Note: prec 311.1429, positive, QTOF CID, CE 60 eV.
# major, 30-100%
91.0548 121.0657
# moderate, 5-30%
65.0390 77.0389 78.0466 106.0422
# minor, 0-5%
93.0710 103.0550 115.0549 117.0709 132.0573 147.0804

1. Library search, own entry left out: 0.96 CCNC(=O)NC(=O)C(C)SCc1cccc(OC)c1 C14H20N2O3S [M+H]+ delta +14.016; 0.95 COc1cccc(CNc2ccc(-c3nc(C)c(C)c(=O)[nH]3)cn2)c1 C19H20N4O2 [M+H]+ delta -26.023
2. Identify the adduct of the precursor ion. [M+H]+
3. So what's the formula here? C15H22N2O3S
4. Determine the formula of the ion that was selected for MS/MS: C15H23N2O3S+
5. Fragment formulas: 121.0657 C8H9O+; 106.0422 C7H6O+; 91.0548 C7H7+; 78.0466 C6H6+; 77.0389 C6H5+; 65.0390 C5H5+
6. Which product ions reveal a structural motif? 91.0548 = benzyl/tropylium, 77.0389 = phenyl
7. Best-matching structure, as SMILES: COc1cccc(CSC(C)C(=O)NC(=O)NC(C)C)c1
